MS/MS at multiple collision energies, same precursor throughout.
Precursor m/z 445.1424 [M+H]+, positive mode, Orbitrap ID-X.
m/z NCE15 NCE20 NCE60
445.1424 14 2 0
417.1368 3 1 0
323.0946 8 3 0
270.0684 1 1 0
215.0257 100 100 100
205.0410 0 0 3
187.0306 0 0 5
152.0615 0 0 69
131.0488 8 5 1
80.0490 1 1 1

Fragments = 215.0257 C13H8ClO+; 152.0615 C12H8+
Formula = C25H21ClN4O2
Smiles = O=C(c1ccc(-c2cccc(Cl)c2)cc1)N1CC(n2cc(COc3ccccc3)nn2)C1
